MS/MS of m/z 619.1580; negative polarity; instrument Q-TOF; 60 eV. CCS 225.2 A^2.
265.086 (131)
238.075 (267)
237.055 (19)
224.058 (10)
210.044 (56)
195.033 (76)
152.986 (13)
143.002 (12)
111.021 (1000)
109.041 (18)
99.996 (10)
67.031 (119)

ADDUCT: [2M-H]-
FORMULA: C13H15ClN4O3
FRAGMENTS: 265.086 C12H14ClN4O-; 111.021 C4H3N2O2-; 67.031 C3H3N2-
GROUPS: carboxylic acid, amide, imidazole, aryl chloride
SMILES: CCn1cc(Cl)cc1C(=O)NCCn1cnc(C(=O)O)c1
